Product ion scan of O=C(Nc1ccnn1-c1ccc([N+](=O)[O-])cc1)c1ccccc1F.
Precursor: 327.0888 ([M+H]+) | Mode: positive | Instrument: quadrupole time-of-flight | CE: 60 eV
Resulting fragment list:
peaks = [(123.0247,100),(95.0300,91),(75.0239,17),(74.0160,9)]
Collision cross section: 174.1
